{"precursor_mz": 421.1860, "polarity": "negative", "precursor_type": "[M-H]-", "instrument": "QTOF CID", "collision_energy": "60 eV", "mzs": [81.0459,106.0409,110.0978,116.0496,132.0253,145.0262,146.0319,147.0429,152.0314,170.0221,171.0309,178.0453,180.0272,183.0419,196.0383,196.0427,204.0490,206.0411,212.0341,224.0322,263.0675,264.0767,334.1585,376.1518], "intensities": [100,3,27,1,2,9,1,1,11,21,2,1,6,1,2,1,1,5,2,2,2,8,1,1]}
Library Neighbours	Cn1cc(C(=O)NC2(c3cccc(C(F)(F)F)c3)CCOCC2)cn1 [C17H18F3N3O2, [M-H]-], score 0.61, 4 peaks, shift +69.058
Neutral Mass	422.1930
Candidate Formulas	C21H25F3N4O2 (+0.7 ppm), C12H32Cl2N8O4 (+2.2 ppm), C11H32ClN8O5P (+2.6 ppm), C16H26N10O2S (-6.7 ppm), C16H31ClF4N4S (+9.2 ppm); 136 CHNOPSFCl formulas within 10 ppm
Formula	C21H25F3N4O2
Fragments	264.0767 C15H10N3O2-; 180.0272 C9H4F2NO-; 170.0221 C8H3F3N-; 152.0314 C8H4F2N-; 145.0262 C7H4F3-; 81.0459 C4H5N2-
Smiles	CCC(CC)n1nc(C)cc1C(=O)N1CCNC(=O)C1c1ccc(C(F)(F)F)cc1
